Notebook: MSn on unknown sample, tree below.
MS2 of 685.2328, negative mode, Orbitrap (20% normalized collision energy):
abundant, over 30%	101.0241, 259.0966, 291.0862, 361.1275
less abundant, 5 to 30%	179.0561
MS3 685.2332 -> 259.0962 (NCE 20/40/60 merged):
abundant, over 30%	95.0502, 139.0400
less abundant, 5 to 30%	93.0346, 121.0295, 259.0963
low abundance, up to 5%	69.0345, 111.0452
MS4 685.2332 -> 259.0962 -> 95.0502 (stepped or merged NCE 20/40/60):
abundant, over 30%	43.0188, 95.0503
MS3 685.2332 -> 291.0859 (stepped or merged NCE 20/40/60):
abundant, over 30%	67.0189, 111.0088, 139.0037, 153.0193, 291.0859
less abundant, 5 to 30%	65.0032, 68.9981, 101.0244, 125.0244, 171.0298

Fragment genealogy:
C31H41O17- -(C16H26O13)-> C15H15O4- -(C9H8O3)-> C6H7O-
C31H41O17- -(C16H26O11)-> C15H15O6-
adduct: [M-H]-
formula: C31H42O17
class: Terpene glycosides
smiles: CC=C1C(OC2OC(COC3OC(CO)C(O)C(O)C3O)C(O)C(O)C2O)OC=C(C(=O)OC)C1CC(=O)OCCc1ccc(O)cc1
name: Excelside b
main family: Oleaceae
